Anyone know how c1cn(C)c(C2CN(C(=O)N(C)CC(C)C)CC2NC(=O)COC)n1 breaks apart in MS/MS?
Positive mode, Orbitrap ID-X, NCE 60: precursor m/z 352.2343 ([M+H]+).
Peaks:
Major, over 30%: 57.0697 [C4H9+], 121.0758 [C7H9N2+], 164.0818 [C8H10N3O+], 205.1084 [C10H13N4O+]
Moderate, 5 to 30%: 41.0385 [C3H5+], 58.0286 [C2H4NO+], 83.0601 [C4H7N2+], 109.0758 [C6H9N2+], 120.0680 [C7H8N2+], 133.0759 [C8H9N2+], 145.0394 [C8H5N2O+], 148.0868 [C8H10N3+], 162.1023 [C9H12N3+], 163.0499 [C8H7N2O2+], 176.0818 [C9H10N3O+], 193.1084 [C9H13N4O+], 194.0925 [C9H12N3O2+], 203.0926 [C10H11N4O+], 265.1297 [C12H17N4O3+]
Minor, up to 5%: 117.0445 [C7H5N2+]
